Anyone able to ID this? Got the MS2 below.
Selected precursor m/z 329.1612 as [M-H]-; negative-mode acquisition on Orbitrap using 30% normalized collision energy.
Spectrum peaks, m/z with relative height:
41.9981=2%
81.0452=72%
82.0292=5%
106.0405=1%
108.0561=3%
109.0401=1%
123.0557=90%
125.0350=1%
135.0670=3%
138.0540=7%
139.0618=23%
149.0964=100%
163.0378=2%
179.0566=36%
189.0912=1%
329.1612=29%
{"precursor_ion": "C17H21N4O3-", "formula": "C17H22N4O3", "rdbe": "9", "groups": "amide; benzene ring; pyrazole", "smiles": "Cc1ccc(C(C)C)c(OCC(=O)NNC(=O)c2cc(C)[nH]n2)c1"}
